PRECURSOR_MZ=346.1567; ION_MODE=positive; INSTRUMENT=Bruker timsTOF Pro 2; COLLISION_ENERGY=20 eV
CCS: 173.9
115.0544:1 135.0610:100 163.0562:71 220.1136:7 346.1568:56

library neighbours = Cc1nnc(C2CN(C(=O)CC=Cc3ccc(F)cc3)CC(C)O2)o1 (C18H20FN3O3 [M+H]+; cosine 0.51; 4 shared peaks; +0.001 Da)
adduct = [M+H]+
formula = C18H20FN3O3
fragments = 220.1136 C13H15FNO+, 163.0562 C10H8FO+, 135.0610 C9H8F+
rdbe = 10
groups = amide, benzene ring, morpholine, aryl fluoride
smiles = Cc1nnc(C2CN(C(=O)C3(c4ccccc4F)CC3)CC(C)O2)o1
name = (2R,6R)-4-[1-(2-fluorophenyl)cyclopropanecarbonyl]-2-methyl-6-(5-methyl-1,3,4-oxadiazol-2-yl)morpholine
